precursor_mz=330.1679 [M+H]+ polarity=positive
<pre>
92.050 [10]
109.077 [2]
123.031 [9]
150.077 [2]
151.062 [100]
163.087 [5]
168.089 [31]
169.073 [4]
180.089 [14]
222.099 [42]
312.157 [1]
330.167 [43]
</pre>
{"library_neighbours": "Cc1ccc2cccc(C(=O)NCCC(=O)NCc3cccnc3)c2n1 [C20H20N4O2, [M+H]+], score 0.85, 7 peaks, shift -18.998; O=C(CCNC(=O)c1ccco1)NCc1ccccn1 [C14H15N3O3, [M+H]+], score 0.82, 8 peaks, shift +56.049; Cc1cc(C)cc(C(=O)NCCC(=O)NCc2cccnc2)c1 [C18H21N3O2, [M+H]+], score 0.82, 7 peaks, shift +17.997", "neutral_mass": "329.1600", "formula": "C15H19N7O2", "fragments": "222.099 C9H12N5O2+; 180.089 C7H10N5O+; 168.089 C6H10N5O+; 151.062 C6H7N4O+; 92.050 C6H6N+", "groups": "amide; pyridine", "smiles": "c1(CNC(=O)CCNC(=O)c2nc3n(n2)CCCN3)cccnc1", "instrument": "Bruker timsTOF Pro 2", "collision_energy": "stepped 20/40/60 eV", "ccs": "245.9"}
